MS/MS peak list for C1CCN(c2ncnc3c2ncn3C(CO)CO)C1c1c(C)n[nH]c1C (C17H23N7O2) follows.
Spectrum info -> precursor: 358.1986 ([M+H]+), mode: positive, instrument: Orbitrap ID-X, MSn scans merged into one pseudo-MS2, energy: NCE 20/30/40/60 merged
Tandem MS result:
s (>30%):
188.093, 262.130
m (5-30%):
70.065, 119.035, 149.107, 161.082, 171.066, 173.070, 358.199
w (<5%):
53.039, 96.044, 107.060, 108.081, 109.076, 121.051, 136.062, 144.056, 148.062, 159.066, 172.062
